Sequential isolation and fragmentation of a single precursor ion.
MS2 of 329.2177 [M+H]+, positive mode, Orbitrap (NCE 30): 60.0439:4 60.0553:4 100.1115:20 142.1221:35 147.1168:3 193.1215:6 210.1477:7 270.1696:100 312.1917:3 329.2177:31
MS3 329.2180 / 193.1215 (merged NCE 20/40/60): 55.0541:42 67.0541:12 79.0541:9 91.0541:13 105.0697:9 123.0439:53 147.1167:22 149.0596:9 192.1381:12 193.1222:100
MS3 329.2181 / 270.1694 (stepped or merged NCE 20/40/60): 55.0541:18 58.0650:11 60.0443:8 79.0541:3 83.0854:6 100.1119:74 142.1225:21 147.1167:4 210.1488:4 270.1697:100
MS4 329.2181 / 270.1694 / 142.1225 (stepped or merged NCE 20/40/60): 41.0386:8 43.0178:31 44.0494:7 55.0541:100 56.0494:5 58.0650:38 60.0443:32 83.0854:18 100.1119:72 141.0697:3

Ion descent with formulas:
C15H29N4O4+, minus C3H12N4O2 gives C12H17O2+
C15H29N4O4+, minus CH5N3 gives C14H24NO4+, minus C6H8O3 gives C8H16NO+
- Which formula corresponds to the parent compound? C15H28N4O4
- Structure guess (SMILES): CCC(CC)C(NC(C)=O)C1C(N=C(N)N)CC(C(=O)O)C1O
- Proper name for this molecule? Peramivir
